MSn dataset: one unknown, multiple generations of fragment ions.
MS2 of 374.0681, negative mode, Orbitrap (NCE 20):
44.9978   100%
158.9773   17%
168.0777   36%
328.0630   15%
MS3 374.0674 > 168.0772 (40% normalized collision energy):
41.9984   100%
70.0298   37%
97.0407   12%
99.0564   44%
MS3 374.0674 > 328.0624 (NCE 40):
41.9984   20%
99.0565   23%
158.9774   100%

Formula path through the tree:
C15H18Cl2N3O4- -(C8H8Cl2O2)-> C7H10N3O2-
C15H18Cl2N3O4- -(CH2O2)-> C14H16Cl2N3O2-
Adduct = [M+HCOO]-
Formula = C14H17Cl2N3O2
Smiles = CC(Cc1ccc(Cl)cc1Cl)NC(=O)N1CCNC(=O)C1
